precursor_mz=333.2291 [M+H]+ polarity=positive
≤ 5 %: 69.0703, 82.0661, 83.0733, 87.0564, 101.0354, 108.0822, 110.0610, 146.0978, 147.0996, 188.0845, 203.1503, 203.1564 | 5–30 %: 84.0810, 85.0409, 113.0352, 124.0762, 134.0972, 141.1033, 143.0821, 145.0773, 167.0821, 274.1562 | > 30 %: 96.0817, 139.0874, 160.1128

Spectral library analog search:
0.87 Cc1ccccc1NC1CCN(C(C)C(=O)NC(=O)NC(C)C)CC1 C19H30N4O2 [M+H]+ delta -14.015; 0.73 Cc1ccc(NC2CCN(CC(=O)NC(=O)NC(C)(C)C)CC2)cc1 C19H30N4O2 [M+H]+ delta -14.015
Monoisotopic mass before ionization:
332.2212
Give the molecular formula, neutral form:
C18H28N4O2
What's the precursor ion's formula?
C18H29N4O2+
Can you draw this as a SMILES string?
CCCNC(=O)NC(=O)CN1CCC(Nc2ccc(C)cc2)CC1
Known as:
1-(2-{4-[(4-methylphenyl)amino]piperidin-1-yl}acetyl)-3-propylurea
MS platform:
Bruker timsTOF Pro 2
CE:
40 eV
Collision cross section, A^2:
192.1
